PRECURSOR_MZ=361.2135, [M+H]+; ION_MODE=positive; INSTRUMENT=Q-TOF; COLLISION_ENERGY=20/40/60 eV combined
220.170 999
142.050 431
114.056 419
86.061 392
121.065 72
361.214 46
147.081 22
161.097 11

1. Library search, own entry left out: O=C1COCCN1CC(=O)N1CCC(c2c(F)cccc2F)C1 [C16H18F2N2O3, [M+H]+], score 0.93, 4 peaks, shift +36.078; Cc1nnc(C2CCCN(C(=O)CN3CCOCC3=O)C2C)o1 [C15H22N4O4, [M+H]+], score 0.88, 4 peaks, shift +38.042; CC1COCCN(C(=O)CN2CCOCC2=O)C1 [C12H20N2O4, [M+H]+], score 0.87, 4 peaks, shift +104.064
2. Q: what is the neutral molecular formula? C20H28N2O4
3. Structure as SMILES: C1OCCN(CC(=O)N2CCC(CCc3ccc(OC)cc3)CC2)C1=O
